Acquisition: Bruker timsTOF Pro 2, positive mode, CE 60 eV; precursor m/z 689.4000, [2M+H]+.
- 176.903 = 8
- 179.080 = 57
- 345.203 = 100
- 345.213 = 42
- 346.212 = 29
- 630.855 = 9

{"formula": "C17H24N6O2", "fragments": "345.203 C17H25N6O2+", "rdbe": "9"}
